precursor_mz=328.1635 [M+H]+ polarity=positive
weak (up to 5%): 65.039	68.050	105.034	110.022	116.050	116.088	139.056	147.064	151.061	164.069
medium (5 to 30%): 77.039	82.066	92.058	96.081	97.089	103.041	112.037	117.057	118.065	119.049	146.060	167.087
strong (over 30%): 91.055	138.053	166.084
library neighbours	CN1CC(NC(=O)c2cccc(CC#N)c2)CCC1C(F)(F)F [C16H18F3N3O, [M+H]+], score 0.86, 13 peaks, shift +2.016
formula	C16H20F3N3O
fragments	166.084 C7H11F3N+; 138.053 C5H7F3N+; 91.055 C7H7+
diagnostic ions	91.055 = benzyl/tropylium, 77.039 = phenyl
groups	methoxy; secondary amine; tertiary amine; nitrile; benzene ring; piperidine; trifluoromethyl
smiles	COc1ccc(CNC2CCC(C(F)(F)F)N(C)C2)cc1C#N
name	2-methoxy-5-({[1-methyl-6-(trifluoromethyl)piperidin-3-yl]amino}methyl)benzonitrile
instrument	Bruker timsTOF Pro 2
collision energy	60 eV
ccs	172.0
